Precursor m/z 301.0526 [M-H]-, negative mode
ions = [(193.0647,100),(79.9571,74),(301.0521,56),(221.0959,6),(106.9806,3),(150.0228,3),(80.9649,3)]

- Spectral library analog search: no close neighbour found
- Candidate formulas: C17H7FN4O (-1.7 ppm), C8H18N2O6S2 (-2.5 ppm), C8H15FN2O7S (+4.9 ppm); 33 CHNOPSFCl formulas within 5 ppm
- Assigned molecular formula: C8H18N2O6S2
- Which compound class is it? Organoheterocyclic compounds > Diazinanes > Piperazines
- What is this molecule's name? PIPES
- Molecular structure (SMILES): O=S(=O)(O)CCN1CCN(CCS(=O)(=O)O)CC1
- Which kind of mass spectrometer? Orbitrap ID-X, MSn scans merged into one pseudo-MS2
- Collision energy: NCE 20/40/45/60 merged
